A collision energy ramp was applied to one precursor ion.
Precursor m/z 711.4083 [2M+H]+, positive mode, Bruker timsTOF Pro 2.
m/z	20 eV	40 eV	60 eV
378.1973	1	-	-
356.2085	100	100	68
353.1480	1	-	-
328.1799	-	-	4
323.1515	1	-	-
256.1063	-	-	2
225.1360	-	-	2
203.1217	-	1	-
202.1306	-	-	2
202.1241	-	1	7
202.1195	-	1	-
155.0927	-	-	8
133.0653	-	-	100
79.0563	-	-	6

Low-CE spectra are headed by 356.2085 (C19H26N5O2+); high-CE spectra are headed by 133.0653 (C9H9O+).
fragments	356.2085 C19H26N5O2+, 133.0653 C9H9O+
formula	C19H25N5O2
smiles	N(C)(Cc1cc(=O)[nH]c(N)n1)C1CCN(C(=O)c2ccccc2CC)C1
